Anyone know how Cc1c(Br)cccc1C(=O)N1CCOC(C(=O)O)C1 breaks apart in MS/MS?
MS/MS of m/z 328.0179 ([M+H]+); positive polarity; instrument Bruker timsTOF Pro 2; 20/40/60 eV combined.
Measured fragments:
90.0472 15 C7H6+
168.9657 56 C7H6Br+
196.9607 100 C8H6BrO+
CCS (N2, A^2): 162.3
